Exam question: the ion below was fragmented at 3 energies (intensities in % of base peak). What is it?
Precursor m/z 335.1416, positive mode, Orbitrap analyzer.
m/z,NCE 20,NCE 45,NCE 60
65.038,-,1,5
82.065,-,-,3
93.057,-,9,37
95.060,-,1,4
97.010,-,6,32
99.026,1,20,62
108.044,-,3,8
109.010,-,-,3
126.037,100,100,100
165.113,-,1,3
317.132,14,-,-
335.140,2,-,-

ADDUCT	[M+H]+
FORMULA	C17H22N2O3S
SMILES	CCCCOc1ccc(NC(=O)NCC(O)c2cccs2)cc1
